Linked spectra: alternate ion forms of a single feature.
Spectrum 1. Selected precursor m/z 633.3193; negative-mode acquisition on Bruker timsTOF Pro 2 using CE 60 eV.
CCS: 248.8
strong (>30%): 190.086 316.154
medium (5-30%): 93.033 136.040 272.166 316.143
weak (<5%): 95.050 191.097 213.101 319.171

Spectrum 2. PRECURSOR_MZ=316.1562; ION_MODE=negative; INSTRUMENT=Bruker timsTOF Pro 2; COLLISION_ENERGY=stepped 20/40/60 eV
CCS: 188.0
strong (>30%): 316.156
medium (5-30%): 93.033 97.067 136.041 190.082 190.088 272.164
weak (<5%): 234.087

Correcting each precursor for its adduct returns 317.1633 from 633.3193 as [2M-H]-, 317.1635 from 316.1562 as [M-H]-.
- Based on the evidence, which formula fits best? C18H23NO4
- Annotated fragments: from the [2M-H]- precursor, 316.154 C18H22NO4-, 272.166 C17H22NO2-, 190.086 C11H12NO2-, 136.040 C7H6NO2-, 93.033 C6H5O-
- Output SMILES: O=C(O)C1CCN(C(=O)c2ccccc2OC2CCCCC2)C1
